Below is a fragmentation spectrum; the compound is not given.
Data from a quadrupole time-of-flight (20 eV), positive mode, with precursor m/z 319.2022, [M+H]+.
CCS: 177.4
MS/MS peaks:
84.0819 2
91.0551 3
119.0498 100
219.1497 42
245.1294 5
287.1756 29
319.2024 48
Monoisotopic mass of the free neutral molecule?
318.1943
Give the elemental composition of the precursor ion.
C18H27N2O3+
Major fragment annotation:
287.1756 C17H23N2O2+; 219.1497 C13H19N2O+; 119.0498 C8H7O+
Interpret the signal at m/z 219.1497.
C13H19N2O+
Precursor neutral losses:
CH4O (methanol) to 287.1756
What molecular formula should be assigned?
C18H26N2O3
Groups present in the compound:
amide; methoxy; benzene ring; piperidine
Report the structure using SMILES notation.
COC(C)CC(=O)N1CCC(NC(=O)c2ccccc2C)CC1
